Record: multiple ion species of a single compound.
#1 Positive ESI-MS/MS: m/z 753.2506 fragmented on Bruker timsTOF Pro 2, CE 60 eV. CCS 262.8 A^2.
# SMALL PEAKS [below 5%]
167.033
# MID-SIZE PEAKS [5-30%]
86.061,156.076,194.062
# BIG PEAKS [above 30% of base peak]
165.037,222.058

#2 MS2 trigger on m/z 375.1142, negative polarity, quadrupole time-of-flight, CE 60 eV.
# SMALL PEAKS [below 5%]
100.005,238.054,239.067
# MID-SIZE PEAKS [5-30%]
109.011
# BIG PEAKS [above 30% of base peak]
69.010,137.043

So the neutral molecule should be 376.1217 from 753.2506 as [2M+H]+, 376.1215 from 375.1142 as [M-H]-.
formula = C17H20N4O4S
fragments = from the [M-H]- precursor, 238.054 C11H12NO3S-; 137.043 C8H9S-; 109.011 C6H5S-; 69.010 C2HN2O-
name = N-{2-[3-(1,2,4-oxadiazol-3-yl)morpholin-4-yl]-2-oxoethyl}-4,5,6,7-tetrahydro-1-benzothiophene-2-carboxamide
smiles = O=C(CNC(=O)c1cc2c(s1)CCCC2)N1CCOCC1c1ncon1
